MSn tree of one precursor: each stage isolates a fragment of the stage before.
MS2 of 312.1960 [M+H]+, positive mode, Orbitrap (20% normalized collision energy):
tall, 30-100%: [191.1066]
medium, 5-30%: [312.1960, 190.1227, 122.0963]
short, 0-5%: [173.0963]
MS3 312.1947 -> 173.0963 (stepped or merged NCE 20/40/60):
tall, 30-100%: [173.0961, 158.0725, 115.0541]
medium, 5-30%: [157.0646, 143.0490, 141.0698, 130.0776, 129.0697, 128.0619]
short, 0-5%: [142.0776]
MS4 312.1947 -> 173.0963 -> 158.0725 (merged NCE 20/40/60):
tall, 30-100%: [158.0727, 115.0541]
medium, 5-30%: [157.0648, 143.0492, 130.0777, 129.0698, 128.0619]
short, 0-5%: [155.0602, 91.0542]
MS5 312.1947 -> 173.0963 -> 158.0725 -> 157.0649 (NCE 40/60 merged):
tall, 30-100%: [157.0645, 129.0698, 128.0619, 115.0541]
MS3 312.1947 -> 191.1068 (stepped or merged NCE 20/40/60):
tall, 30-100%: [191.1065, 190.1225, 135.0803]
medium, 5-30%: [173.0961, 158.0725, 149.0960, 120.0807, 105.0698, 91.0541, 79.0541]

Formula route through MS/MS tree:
C20H26NO2+ -(C8H13NO)-> C12H13O+ -(CH3)-> C11H10O+ -(H)-> C11H9O+
C20H26NO2+ -(C8H11N)-> C12H15O2+
1. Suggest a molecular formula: C20H25NO2
2. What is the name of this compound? N-(2,5-dimethylphenyl)-4-(4-methoxy-3-methylphenyl)butanamide
3. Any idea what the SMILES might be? COc1ccc(CCCC(=O)Nc2cc(C)ccc2C)cc1C
